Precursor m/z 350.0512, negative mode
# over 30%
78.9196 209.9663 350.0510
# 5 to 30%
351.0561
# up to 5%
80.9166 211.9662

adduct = [M-H]-
formula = C15H18BrN3O2
fragments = 209.9663 C7H5BrN3-, 78.9196 Br-
smiles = CCC1CC(C(=O)Nc2cnc3c(Br)cccn23)CCO1
instrument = Bruker timsTOF Pro 2
collision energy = 40 eV
ccs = 176.4
